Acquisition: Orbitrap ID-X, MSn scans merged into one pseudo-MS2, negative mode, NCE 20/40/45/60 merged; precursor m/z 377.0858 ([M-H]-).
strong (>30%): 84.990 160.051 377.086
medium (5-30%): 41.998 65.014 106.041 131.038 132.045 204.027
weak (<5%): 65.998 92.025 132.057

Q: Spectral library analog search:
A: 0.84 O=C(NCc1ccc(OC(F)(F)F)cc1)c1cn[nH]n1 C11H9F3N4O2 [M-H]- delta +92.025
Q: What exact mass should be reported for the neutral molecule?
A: 378.0940
Q: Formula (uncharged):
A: C17H13F3N4O3
Q: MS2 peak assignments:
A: 160.051 C8H6N3O-, 132.057 C7H6N3-, 132.045 C8H6NO-, 106.041 C5H4N3-, 84.990 CF3O-, 41.998 CNO-
Q: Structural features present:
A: amide, benzene ring, pyrazole, pyrimidine, trifluoromethyl
Q: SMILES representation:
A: O=C(c1cccc(OC(F)(F)F)c1)N1CCc2nc3cc[nH]n3c(=O)c2C1
